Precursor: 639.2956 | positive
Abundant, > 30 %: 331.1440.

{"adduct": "[2M+Na]+", "formula": "C16H21FN2O3", "instrument": "Bruker timsTOF Pro 2", "collision_energy": "40 eV", "ccs": "234.5"}
